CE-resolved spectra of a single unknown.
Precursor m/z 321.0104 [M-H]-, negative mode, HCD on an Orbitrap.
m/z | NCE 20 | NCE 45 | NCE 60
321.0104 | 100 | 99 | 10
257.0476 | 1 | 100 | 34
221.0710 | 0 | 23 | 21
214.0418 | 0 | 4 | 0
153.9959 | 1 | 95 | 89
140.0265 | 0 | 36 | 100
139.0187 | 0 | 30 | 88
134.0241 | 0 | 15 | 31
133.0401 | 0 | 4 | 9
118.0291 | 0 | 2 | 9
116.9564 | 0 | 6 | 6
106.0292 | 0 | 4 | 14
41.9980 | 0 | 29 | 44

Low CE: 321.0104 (C14H10ClN2O3S-) most intense. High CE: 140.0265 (C7H7ClN-) most intense.
Fragments: 257.0476 C14H10ClN2O-; 221.0710 C14H9N2O-; 153.9959 C6H4NO2S-; 140.0265 C7H7ClN-; 41.9980 CNO-
Formula: C14H11ClN2O3S
Smiles: Cc1ccc(N2C(=O)Nc3ccccc3S2(=O)=O)cc1Cl
